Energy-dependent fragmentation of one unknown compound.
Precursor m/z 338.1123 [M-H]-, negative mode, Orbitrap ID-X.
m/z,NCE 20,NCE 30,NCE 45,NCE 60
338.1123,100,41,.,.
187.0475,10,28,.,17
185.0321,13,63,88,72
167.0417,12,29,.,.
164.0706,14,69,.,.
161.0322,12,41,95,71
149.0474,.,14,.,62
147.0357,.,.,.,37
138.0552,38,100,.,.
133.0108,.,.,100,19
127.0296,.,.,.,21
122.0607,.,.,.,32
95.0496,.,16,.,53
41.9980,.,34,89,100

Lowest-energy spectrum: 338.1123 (C16H15F3N3O2-) on top. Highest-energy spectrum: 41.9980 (CNO-) on top.
Fragment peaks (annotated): 187.0475 C8H6F3N2-, 167.0417 C8H5F2N2-, 164.0706 C9H10NO2-, 149.0474 C8H7NO2-, 147.0357 C8H4FN2-, 138.0552 C7H8NO2-, 127.0296 C8H3N2-, 122.0607 C7H8NO-. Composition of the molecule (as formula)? C16H16F3N3O2. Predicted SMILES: Cc1cc(C(=O)NC2CN(c3cc(C(F)(F)F)ccn3)C2)c(C)o1.
